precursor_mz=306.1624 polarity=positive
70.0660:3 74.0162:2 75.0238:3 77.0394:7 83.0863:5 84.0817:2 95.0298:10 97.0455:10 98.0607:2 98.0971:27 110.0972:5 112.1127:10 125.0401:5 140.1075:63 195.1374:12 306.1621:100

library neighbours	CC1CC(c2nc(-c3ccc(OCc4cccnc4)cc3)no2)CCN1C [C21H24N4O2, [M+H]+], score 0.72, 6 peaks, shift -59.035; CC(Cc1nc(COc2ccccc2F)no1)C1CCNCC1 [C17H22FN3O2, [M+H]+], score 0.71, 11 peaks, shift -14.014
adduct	[M+H]+
candidate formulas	C18H24ClNO (+1.6 ppm), C14H25FNO3P (-1.6 ppm), C16H20FN3O2 (+3.8 ppm); 24 CHNOPSFCl formulas within 10 ppm
formula	C16H20FN3O2
precursor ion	C16H21FN3O2+
smiles	CC1CC(c2nc(COc3ccccc3F)no2)CCN1C
instrument	Bruker timsTOF Pro 2
collision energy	stepped 20/40/60 eV
